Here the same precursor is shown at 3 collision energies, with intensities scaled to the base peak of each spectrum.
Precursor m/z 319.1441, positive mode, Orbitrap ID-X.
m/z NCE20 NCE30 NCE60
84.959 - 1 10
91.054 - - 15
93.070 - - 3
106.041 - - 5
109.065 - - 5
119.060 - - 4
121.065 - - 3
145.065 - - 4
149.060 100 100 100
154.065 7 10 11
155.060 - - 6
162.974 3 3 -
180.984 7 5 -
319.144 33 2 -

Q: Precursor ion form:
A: [M+H]+
Q: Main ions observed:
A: 154.065 C11H8N+; 149.060 C9H9O2+; 91.054 C7H7+
Q: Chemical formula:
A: C20H18N2O2
Q: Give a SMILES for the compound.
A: COc1cc(C)ccc1C(=O)NN=Cc1cccc2ccccc12
